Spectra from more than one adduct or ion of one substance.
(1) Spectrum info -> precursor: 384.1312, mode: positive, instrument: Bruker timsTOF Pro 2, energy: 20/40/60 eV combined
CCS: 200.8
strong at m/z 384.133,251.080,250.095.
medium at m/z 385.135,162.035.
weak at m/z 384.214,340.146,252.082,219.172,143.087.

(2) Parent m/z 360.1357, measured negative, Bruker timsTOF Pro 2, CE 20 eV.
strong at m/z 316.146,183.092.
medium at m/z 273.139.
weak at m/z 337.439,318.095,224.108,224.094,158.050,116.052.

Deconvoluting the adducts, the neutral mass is 361.1420 from 384.1312 as [M+Na]+, 361.1430 from 360.1357 as [M-H]-.
Question: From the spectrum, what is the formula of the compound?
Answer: C21H19N3O3
Question: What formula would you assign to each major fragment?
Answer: from the [M+Na]+ precursor, 340.146 C20H19N3NaO+; 250.095 C13H13N3NaO+
Question: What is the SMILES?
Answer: O=C(NC(C(=O)O)c1ccccc1)c1nn(-c2ccccc2)c2c1CCC2
